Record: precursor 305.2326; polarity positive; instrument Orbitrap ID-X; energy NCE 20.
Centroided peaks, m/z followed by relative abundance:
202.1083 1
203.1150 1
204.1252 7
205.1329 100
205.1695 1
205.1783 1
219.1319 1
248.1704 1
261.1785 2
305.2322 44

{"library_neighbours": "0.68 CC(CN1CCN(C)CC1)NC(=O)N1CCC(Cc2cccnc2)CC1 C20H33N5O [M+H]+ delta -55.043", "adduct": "[M+H]+", "neutral_mass": "304.2263", "formula": "C17H28N4O", "precursor_ion": "C17H29N4O+", "fragments": "205.1329 C12H17N2O+; 204.1252 C12H16N2O+", "rdbe": "6", "smiles": "N1(C2CCN(c3ccc(N)c(OC)c3)CC2)CCN(C)CC1"}
